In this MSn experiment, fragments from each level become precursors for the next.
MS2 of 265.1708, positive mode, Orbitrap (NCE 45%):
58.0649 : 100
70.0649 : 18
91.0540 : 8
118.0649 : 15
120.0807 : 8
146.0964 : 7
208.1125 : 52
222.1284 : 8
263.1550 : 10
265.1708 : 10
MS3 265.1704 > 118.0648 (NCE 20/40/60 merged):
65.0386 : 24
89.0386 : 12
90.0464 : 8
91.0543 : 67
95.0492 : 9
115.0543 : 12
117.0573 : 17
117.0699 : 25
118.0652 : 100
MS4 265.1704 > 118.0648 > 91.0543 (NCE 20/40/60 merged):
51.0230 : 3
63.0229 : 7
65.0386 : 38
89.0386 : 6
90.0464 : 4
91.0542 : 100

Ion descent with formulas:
C18H21N2+ -(C10H13N)-> C8H8N+ -(CHN)-> C7H7+
Adduct	[M+H]+
Formula	C18H20N2
Class	Organoheterocyclic compounds > Benzazepines > Dibenzazepines
Name	mianserin
Smiles	CN1CCN2c3ccccc3Cc3ccccc3C2C1
